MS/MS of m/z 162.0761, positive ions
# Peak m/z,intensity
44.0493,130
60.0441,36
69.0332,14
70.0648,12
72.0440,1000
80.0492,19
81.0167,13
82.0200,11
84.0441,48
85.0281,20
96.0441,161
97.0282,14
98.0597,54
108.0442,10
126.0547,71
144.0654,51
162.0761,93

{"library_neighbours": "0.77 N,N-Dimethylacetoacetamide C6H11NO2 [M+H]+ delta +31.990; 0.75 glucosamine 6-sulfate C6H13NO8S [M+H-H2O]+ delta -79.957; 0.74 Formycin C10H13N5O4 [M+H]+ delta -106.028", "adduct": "[M+H-H2O]+", "candidate_formulas": "C6H13NO5 (+0.1 ppm), C7H17NS2 (-4.8 ppm)", "formula": "C6H13NO5", "fragments": "144.0654 C6H10NO3+; 126.0547 C6H8NO2+; 98.0597 C5H8NO+; 96.0441 C5H6NO+; 84.0441 C4H6NO+; 72.0440 C3H6NO+; 60.0441 C2H6NO+; 44.0493 C2H6N+", "class": "Organic oxygen compounds > Organooxygen compounds > Carbohydrates and carbohydrate conjugates", "np_class": "Carbohydrates > Aminosugars and aminoglycosides", "smiles": "NC1C(O)OC(CO)C(O)C1O", "name": "D-Galactosamine", "reported_from": "Escherichia coli", "instrument": "Orbitrap ID-X", "collision_energy": "NCE 20%"}
